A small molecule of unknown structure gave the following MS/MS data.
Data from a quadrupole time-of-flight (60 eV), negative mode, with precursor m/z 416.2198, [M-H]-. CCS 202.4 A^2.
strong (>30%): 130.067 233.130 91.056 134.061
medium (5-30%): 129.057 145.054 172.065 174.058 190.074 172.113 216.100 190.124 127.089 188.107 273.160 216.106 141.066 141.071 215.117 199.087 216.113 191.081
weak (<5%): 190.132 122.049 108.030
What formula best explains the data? C22H31N3O5. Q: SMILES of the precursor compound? c1cc(C(=O)NC(C(=O)NC2CCN(C(C(=O)O)C(C)C)C2=O)C(C)C)ccc1C. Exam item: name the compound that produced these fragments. 3-methyl-2-(3-{3-methyl-2-[(4-methylphenyl)formamido]butanamido}-2-oxopyrrolidin-1-yl)butanoic acid.
